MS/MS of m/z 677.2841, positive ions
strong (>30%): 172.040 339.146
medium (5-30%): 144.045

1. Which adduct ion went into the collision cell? [2M+H]+
2. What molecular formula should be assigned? C18H18N4O3
3. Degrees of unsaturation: 12
4. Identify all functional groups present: amide, benzene ring, pyridine, piperidine
5. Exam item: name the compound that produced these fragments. 3-[4-(3-methyl-1,2,4-oxadiazol-5-yl)piperidine-1-carbonyl]-1,2-dihydroisoquinolin-1-one
6. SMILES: n1c(C)noc1C1CCN(C(=O)c2cc3ccccc3c(=O)[nH]2)CC1
7. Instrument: Bruker timsTOF Pro 2
8. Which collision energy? 20/40/60 eV combined
9. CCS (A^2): 261.6
